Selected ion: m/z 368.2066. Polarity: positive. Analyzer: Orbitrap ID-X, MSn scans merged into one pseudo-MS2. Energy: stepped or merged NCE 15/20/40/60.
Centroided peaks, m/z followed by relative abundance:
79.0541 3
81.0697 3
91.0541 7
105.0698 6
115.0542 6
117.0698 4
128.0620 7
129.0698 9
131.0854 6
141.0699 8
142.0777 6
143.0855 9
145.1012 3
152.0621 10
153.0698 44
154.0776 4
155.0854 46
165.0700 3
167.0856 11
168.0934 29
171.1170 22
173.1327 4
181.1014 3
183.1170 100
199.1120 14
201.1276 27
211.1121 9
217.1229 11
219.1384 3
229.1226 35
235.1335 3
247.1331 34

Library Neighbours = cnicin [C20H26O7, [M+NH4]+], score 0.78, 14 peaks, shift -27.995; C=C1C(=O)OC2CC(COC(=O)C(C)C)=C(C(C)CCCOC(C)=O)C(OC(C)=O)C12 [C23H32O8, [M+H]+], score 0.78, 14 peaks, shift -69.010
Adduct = [M+NH4]+
Candidate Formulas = C17H28F2O3S (+0.1 ppm), C19H26O6 (-0.5 ppm), C17H26ClF3N2 (-2.5 ppm), C11H24FN8O2P (-4.6 ppm); 24 CHNOPSFCl formulas within 5 ppm
Formula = C19H26O6
Class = Lipids and lipid-like molecules > Prenol lipids > Terpene lactones
Np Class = Terpenoids / Sesquiterpenoids
Smiles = C=C(C)C(=O)OC1CC(CO)CCCC(CO)=CC2OC(=O)C(=C)C21
